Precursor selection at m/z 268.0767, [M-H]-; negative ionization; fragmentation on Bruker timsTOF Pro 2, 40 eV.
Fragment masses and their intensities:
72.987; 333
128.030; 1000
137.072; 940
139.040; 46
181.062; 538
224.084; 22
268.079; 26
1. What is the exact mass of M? 269.0834
2. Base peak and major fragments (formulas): 139.040 C7H7O3-; 128.030 C4H6N3S-
3. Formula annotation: C11H15N3O3S
4. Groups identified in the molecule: carboxylic acid, amide
5. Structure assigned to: rac-(1R,3S)-3-[(5-ethyl-1,3,4-thiadiazol-2-yl)carbamoyl]cyclopentane-1-carboxylic acid
6. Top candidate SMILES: CCc1nnc(NC(=O)C2CCC(C(=O)O)C2)s1
